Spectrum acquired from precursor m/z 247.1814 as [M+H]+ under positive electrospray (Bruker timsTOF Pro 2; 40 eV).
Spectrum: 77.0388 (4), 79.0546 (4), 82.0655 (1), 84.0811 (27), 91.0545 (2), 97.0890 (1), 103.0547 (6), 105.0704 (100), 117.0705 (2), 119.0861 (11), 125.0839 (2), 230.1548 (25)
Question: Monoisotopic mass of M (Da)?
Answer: 246.1732
Question: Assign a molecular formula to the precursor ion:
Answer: C15H23N2O+
Question: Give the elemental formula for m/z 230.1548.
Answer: C15H20NO+
Question: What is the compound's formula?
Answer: C15H22N2O
Question: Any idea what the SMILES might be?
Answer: NCC1CCCN1C(=O)CCc1ccccc1C
